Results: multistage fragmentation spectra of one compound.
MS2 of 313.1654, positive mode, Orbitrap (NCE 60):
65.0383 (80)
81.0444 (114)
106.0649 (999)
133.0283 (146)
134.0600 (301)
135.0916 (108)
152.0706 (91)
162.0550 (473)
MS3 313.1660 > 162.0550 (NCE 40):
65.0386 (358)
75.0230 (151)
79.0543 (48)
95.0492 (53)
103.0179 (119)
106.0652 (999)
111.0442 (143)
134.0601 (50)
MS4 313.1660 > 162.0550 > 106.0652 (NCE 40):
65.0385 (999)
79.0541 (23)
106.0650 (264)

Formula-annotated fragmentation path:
C17H21N4O2+ -(C8H13N3)-> C9H8NO2+ -(C2O2)-> C7H8N+
{"adduct": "[M+H]+", "formula": "C17H20N4O2", "smiles": "CNC(=O)c1cccc(C(=O)N2CCCCC2c2ccn[nH]2)c1"}
